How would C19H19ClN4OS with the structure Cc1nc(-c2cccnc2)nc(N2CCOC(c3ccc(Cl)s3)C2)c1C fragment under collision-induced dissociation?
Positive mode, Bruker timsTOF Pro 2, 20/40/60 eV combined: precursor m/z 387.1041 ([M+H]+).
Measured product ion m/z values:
m/z (Th);height;Annotation
80.049;0.02;C5H6N+
82.065;0.04;
105.045;0.10;C6H5N2+
123.092;0.02;
143.061;0.04;C9H7N2+
184.087;0.08;C11H10N3+
186.102;0.07;C11H12N3+
199.106;0.04;
200.113;0.10;
211.098;0.09;C12H11N4+
212.111;0.03;
213.114;0.18;C12H13N4+
225.113;0.06;C13H13N4+
227.130;0.22;C13H15N4+
239.129;0.15;C14H15N4+
275.106;0.07;
351.127;0.03;C19H19N4OS+
387.104;1.00;C19H20ClN4OS+
